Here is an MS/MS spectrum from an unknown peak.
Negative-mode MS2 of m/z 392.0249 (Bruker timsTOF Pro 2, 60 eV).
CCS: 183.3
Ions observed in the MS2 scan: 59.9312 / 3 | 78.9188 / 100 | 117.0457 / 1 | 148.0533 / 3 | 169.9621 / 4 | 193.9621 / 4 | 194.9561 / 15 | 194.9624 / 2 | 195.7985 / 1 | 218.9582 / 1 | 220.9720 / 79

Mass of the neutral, [M-H]- basis: 392.0249 + 1.0073 = 393.0322 Da
Elemental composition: C16H16BrN3O4, -0.6 ppm, RDBE 10.
Annotated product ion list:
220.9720 C9H6BrN2-, loss of C7H9NO4
78.9188 Br-, loss of C16H15N3O4; bromide
Q: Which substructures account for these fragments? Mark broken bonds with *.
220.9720 *c1cn(-c2ccc(Br)cc2)cn1
The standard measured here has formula C16H16BrN3O4 and structure O=C(O)CC1CN(C(=O)c2cn(-c3ccc(Br)cc3)cn2)CCO1.
